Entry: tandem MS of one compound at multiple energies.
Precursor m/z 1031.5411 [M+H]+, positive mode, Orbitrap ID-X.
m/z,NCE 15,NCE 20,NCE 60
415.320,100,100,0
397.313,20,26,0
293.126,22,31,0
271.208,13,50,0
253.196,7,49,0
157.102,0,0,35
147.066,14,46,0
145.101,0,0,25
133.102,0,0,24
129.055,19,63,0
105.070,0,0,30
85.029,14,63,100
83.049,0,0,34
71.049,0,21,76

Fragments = 147.066 C6H11O4+, 129.055 C6H9O3+, 85.029 C4H5O2+, 83.049 C5H7O+, 71.049 C4H7O+
Formula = C51H82O21
Name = Pseudoprotodioscin
Smiles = CC1=C(CCC(C)COC2OC(CO)C(O)C(O)C2O)OC2CC3C4CC=C5CC(OC6OC(CO)C(OC7OC(C)C(O)C(O)C7O)C(O)C6OC6OC(C)C(O)C(O)C6O)CCC5(C)C4CCC3(C)C12
Reported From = Smilax china, Dioscorea panthaica, Smilax stans, among others
